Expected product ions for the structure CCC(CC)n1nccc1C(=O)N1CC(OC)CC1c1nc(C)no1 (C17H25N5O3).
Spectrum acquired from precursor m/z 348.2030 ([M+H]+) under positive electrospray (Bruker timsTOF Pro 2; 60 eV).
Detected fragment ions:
Major at m/z 95.024.
Moderate at m/z 100.076 / 68.050.
Collision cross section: 179.6
